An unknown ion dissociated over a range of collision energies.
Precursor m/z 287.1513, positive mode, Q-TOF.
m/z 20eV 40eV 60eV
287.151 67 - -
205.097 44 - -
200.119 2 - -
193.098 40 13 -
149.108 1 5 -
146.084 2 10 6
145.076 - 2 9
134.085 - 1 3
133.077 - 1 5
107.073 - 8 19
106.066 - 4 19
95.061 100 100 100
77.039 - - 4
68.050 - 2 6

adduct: [M+H]+
formula: C15H18N4O2
smiles: Cc1c[nH]nc1CNc1cccc(N2CCOC2=O)c1C
